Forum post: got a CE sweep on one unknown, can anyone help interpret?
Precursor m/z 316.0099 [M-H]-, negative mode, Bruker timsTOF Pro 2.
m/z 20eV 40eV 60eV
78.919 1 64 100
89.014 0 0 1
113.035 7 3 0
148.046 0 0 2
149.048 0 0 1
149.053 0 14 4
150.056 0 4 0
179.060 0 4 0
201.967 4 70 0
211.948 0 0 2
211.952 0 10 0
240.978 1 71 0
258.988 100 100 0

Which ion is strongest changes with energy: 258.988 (C9H9BrFN2O-) at the low end, 78.919 (Br-) at the high end.
What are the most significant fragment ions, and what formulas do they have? 258.988 C9H9BrFN2O-, 240.978 C9H7BrFN2-, 201.967 C7H6BrFN-, 149.053 C8H6FN2-, 78.919 Br-. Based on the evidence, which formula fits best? C11H13BrFN3O2. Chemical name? N-(5-bromo-4-fluoro-2-methylphenyl)-2-[(methylcarbamoyl)amino]acetamide. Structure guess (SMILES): CNC(=O)NCC(=O)Nc1cc(Br)c(F)cc1C.
